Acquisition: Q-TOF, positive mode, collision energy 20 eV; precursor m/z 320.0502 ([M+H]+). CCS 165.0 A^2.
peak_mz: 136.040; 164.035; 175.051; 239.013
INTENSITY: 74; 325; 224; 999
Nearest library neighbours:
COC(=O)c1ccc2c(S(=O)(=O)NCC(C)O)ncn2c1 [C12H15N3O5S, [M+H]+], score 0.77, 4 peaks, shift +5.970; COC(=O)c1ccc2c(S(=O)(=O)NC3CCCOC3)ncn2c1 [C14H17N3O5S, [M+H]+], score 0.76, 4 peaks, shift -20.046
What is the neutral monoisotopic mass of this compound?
319.0438
Provide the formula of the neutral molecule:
C11H11F2N3O4S
Give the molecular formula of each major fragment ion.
239.013 C9H7N2O4S+
Which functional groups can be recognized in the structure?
ester, methoxy, sulfonamide, pyridine, imidazole
Molecular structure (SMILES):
O=S(=O)(NCC(F)F)c1ncn2cc(C(=O)OC)ccc12
